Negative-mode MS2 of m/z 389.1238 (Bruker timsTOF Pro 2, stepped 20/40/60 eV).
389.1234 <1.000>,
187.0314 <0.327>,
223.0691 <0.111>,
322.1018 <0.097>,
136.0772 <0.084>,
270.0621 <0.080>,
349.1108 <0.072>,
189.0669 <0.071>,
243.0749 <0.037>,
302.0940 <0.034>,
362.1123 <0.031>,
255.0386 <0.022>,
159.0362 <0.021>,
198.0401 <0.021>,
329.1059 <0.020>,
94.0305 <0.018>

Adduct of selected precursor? [M-H]-. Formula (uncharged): C19H17F3N4O2. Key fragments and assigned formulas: 349.1108 C19H14FN4O2-; 302.0940 C18H12N3O2-; 136.0772 C8H10NO-. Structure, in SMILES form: CC(C)c1cc(C(=O)Nc2cnn(-c3ccccc3)c2C(F)(F)F)cc(O)n1.
